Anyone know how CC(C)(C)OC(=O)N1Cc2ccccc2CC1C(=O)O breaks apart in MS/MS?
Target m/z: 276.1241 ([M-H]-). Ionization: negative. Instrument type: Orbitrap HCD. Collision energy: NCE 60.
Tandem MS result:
# m/z	Rel. Int.	label
41.9980	38	CNO-
57.0339	40	C3H5O-
73.0652	16	C4H9O-
115.0546	42	C9H7-
128.0500	9	C9H6N-
130.0654	100	C9H8N-
131.0496	8	C9H7O-
158.0601	14	C10H8NO-
176.0708	12	C10H10NO2-
